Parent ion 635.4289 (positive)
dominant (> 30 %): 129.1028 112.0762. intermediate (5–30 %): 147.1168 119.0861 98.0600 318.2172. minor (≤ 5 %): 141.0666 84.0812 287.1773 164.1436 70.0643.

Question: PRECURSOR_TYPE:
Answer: [2M+H]+
Question: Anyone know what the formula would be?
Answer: C18H27N3O2
Question: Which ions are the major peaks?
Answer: 147.1168 C11H15+, 129.1028 C6H13N2O+, 119.0861 C9H11+, 112.0762 C6H10NO+, 98.0600 C5H8NO+
Question: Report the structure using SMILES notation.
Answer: Cc1cc(C)cc(CC(C)NC(=O)NC2CCC(=O)N(C)C2)c1
Question: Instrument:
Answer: Bruker timsTOF Pro 2
Question: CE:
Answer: 60 eV
Question: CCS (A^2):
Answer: 249.3
